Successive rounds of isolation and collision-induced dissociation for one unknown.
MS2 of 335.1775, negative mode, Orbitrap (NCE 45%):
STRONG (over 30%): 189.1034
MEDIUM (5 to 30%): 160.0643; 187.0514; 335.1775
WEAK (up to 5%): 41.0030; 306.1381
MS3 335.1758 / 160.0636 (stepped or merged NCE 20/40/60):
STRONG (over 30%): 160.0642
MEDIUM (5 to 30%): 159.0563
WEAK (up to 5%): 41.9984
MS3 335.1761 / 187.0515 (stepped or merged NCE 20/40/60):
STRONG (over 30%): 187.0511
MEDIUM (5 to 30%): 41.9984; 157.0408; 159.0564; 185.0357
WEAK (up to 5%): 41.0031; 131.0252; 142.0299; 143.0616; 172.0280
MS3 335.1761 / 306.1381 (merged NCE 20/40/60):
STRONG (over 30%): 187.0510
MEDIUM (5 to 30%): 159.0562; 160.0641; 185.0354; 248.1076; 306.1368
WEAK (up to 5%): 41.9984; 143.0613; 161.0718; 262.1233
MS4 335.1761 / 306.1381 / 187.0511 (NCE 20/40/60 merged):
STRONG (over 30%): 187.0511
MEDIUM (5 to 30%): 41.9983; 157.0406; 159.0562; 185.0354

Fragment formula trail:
C21H23N2O2-, minus C12H15O gives C9H8N2O-
C21H23N2O2-, minus C11H16 gives C10H7N2O2-
C21H23N2O2-, minus C2H5 gives C19H18N2O2-, minus C9H11 gives C10H7N2O2-
The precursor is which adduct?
[M-H]-
Deduce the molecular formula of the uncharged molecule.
C21H24N2O2
Tentative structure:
CCN1C(=O)CCc2cc(NC(=O)CCCc3ccccc3)ccc21
